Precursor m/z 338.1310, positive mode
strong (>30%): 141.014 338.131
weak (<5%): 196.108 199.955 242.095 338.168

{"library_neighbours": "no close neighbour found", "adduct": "[M+H]+", "formula": "C16H17F2N3O3", "fragments": "141.014 C7H3F2O+", "smiles": "CN1C(=O)N(C)C2(CCN(C(=O)c3c(F)cccc3F)CC2)C1=O", "instrument": "Orbitrap ID-X", "collision_energy": "NCE 20%"}
